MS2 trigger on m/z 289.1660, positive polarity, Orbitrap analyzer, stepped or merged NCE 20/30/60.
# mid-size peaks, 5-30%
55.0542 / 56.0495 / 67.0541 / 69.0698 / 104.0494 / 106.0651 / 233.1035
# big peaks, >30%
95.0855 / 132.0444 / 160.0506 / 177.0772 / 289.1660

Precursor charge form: [M+H]+
Possible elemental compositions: C15H20N4O2 (+0.3 ppm), C15H28OS2 (+2.0 ppm), C10H20F4N4O (+4.9 ppm), C14H24O6 (+5.0 ppm); 10 CHNOPSFCl formulas within 5 ppm
Which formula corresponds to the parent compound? C15H20N4O2
Structure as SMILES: Cn1nnc2cc(C(=O)NC3CCOC(C)(C)C3)ccc21
